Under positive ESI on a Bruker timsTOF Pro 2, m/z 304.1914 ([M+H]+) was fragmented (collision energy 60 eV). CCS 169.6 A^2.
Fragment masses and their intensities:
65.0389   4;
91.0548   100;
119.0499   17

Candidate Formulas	C18H25NO3 (+2.2 ppm), C16H27F2NS (+3.0 ppm), C13H26ClN5O (+5.1 ppm), C12H26N5O2P (+5.6 ppm), C11H22FN7O2 (+7.3 ppm); 12 CHNOPSFCl formulas within 10 ppm
Formula	C18H25NO3
Smiles	c1(C)ccccc1C(=O)N(CC1CCCO1)CC1CCCO1
